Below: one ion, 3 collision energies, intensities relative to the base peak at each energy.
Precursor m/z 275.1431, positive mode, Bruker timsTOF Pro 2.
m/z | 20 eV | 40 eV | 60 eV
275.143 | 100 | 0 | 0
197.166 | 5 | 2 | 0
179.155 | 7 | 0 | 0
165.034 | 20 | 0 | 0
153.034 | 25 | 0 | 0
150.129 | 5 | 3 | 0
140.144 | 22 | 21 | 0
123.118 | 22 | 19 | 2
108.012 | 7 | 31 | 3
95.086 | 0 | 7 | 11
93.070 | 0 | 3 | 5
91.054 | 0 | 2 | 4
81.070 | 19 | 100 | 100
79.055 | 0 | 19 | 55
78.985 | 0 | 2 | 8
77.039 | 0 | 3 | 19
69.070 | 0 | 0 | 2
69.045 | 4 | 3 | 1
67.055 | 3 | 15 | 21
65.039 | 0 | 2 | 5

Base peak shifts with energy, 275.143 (C12H23N2O3S+) first, then 81.070 (C6H9+) at the top of the ramp.
{"adduct": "[M+H]+", "fragments": "140.144 C9H18N+, 123.118 C9H15+, 108.012 C2H6NO2S+, 95.086 C7H11+, 81.070 C6H9+, 79.055 C6H7+, 77.039 C6H5+, 67.055 C5H7+", "formula": "C12H22N2O3S", "smiles": "CS(=O)(=O)NCC(=O)N1CCCC1C1CCCC1"}
